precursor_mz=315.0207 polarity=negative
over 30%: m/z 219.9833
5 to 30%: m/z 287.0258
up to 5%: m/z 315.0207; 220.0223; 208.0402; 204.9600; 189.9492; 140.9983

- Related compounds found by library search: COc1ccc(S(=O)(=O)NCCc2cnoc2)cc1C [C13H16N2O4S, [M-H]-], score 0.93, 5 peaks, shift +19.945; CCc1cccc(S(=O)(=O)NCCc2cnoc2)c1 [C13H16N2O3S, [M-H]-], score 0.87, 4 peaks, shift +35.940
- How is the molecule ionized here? [M-H]-
- Candidate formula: C12H13ClN2O4S
- Label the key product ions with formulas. 287.0258 C11H12ClN2O3S-; 219.9833 C7H7ClNO3S-
- Which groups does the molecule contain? methoxy, sulfonamide, benzene ring, aryl chloride
- Which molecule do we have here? 3-chloro-4-methoxy-N-[2-(1,2-oxazol-4-yl)ethyl]benzene-1-sulfonamide
- Resolved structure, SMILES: COc1ccc(S(=O)(=O)NCCc2cnoc2)cc1Cl
- MS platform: Orbitrap ID-X
- Collision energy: 20% (normalized)
